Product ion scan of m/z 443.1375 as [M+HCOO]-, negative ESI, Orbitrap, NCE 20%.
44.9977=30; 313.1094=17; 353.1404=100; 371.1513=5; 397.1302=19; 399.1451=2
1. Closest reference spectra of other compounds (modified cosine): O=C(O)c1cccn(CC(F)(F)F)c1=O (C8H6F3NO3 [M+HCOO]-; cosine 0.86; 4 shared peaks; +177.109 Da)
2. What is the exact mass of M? 398.1390
3. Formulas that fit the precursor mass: C20H19FN4O4 (+0.7 ppm), C14H25Cl2FN6O2 (-1.8 ppm), C17H32Cl2N2S2 (+2.3 ppm), C23H26O2S2 (+4.7 ppm); 74 CHNOPSFCl formulas within 5 ppm
4. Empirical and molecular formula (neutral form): C20H19FN4O4
5. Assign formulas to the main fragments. 397.1302 C20H18FN4O4-, 353.1404 C19H18FN4O2-, 44.9977 CHO2-
6. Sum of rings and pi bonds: 13
7. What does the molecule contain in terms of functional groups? carboxylic acid; secondary amine; aniline nitrogen; nitrile; benzene ring; pyridine; morpholine
8. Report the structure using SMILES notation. N#Cc1c(N2CC3NCCOC3C2)c(F)cc2c(=O)c(C(=O)O)cn(C3CC3)c12
9. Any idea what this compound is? Finafloxacin
